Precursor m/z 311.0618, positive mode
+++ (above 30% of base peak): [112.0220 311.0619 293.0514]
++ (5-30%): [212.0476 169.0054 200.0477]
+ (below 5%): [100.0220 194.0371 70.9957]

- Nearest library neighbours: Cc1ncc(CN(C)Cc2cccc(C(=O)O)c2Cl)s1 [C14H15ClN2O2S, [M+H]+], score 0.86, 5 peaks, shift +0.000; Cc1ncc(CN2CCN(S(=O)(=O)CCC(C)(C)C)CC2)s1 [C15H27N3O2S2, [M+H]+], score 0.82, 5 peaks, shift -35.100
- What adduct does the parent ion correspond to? [M+H]+
- Predicted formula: C14H15ClN2O2S
- Which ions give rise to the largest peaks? 293.0514 C14H14ClN2OS+; 212.0476 C10H11ClNO2+; 200.0477 C9H11ClNO2+; 169.0054 C8H6ClO2+; 112.0220 C5H6NS+
- Molecular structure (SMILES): Cc1ncc(CN(C)Cc2ccc(C(=O)O)c(Cl)c2)s1
- Instrument: Bruker timsTOF Pro 2
- Which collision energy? 20 eV
- Collision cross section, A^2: 158.0
